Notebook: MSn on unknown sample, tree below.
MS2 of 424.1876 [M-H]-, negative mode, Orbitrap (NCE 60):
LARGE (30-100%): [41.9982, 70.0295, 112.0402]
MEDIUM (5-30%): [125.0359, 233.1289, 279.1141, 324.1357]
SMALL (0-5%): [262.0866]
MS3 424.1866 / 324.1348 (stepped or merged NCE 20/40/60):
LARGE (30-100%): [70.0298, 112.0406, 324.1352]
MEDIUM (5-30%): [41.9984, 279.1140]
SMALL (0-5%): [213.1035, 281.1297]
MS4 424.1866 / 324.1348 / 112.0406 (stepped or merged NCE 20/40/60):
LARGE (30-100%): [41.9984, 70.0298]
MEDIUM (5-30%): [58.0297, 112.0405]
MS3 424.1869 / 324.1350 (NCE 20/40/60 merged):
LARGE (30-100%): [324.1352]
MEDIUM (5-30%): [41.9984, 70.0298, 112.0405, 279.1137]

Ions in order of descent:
C23H26N3O5-, minus C5H8O2 gives C18H18N3O3-, minus C13H12N2O gives C5H6NO2-
1. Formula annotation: C23H27N3O5
2. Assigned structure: CC(C)(C)OC(=O)NCCCC#Cc1cccc2c1CN(C1CCC(=O)NC1=O)C2=O
